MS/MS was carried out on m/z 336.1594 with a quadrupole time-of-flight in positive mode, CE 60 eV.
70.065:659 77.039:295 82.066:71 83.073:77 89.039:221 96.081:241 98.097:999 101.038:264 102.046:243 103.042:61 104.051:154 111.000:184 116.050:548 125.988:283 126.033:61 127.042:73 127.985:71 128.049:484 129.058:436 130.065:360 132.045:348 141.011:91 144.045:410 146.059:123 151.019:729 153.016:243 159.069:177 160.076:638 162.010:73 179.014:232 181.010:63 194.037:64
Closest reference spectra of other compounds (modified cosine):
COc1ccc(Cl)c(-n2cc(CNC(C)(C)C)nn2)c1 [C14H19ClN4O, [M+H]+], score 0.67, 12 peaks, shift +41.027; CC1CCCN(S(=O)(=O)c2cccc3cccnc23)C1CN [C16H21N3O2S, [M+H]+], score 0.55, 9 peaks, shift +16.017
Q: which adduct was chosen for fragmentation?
[M+H]+
Monoisotopic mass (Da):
335.1513
Formula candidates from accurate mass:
C11H19F2N7O3 (+1.1 ppm), C16H22ClN5O (+2.5 ppm), C10H23F2N3O7 (+5.1 ppm); 43 CHNOPSFCl formulas within 10 ppm
MolecularFormula:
C16H22ClN5O
Structurally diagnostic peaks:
77.039 = phenyl
Library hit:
N-{[1-(2-chloro-5-methoxyphenyl)-1H-1,2,3-triazol-4-yl]methyl}-1-methylpiperidin-4-amine
Proposed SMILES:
CN1CCC(NCc2cn(-c3cc(OC)ccc3Cl)nn2)CC1
